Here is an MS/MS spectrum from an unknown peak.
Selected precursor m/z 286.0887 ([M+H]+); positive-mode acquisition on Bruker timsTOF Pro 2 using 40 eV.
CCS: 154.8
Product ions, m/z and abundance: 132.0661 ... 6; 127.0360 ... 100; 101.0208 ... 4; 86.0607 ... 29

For [M+H]+ the neutral molecule weighs 286.0887 - 1.0073 = 285.0814.
33 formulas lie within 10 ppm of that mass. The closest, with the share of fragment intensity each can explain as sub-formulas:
C13H13F2NO4 +0.6 ppm, 100%
C8H19N3O4S2 -1.0 ppm, 100%
C10H14F3NO5 -3.5 ppm, 100%
C11H10F3N5O -8.1 ppm, 100%
Coverage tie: C13H13F2NO4 and C8H19N3O4S2. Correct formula C13H13F2NO4, mass error +0.6 ppm, RDBE 7.
With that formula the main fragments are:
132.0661 C5H10NO3+, loss of C8H4F2O
127.0360 C7H5F2+, loss of C6H9NO4
86.0607 C4H8NO+, loss of C9H6F2O3
Annotation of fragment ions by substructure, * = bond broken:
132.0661 *N1CCOC(C(=O)O)C1
127.0360 *Cc1c(F)cccc1F
86.0607 *C1CN(*)CCO1
Correct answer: O=C(O)C1CN(C(=O)Cc2c(F)cccc2F)CCO1 with formula C13H13F2NO4
